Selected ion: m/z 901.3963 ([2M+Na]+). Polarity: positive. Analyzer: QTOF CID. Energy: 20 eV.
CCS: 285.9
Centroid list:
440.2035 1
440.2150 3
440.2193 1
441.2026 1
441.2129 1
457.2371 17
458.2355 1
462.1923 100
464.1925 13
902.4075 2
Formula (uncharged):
C22H33NO6S
Fragmentation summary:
462.1923 C22H33NNaO6S+
